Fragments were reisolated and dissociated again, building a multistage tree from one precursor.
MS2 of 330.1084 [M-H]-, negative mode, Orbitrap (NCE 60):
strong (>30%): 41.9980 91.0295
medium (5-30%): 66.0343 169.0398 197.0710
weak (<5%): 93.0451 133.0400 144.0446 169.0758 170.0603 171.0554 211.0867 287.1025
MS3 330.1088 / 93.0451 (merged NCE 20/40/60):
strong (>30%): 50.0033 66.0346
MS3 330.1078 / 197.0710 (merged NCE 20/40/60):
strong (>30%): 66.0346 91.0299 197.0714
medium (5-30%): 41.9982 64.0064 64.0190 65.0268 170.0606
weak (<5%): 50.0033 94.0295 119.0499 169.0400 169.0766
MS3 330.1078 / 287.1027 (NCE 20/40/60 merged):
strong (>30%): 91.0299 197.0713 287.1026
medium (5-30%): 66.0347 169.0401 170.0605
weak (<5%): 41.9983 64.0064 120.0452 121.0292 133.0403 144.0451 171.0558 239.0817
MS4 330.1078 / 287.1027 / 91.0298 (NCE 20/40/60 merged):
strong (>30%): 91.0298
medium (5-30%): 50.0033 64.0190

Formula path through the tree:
C16H16N3O5-, minus C11H11NO5 gives C5H5N2-
C16H16N3O5-, minus CHNO gives C15H15N2O4-, minus C10H12O4 gives C5H3N2-
Molecular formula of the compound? C16H17N3O5. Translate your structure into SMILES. O=C(Nc1ccn(C2CC(O)C(CO)O2)c(=O)n1)c1ccccc1. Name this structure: N4-Benzoyl-2'-deoxycytidine.
